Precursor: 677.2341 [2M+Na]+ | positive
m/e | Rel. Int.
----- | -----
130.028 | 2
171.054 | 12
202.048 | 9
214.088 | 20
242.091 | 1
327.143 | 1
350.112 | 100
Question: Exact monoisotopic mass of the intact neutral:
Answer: 327.1219
Question: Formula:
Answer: C17H17N3O4
Question: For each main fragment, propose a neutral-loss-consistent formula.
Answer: 350.112 C17H17N3NaO4+, 171.054 C10H7N2O+
Question: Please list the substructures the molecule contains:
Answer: amide; methoxy; benzene ring; furan
Question: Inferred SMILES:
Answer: COc1cccc(-c2noc(C(C)NC(=O)c3ccoc3C)n2)c1
Question: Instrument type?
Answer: Bruker timsTOF Pro 2
Question: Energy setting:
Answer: 60 eV
Question: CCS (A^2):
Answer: 240.0
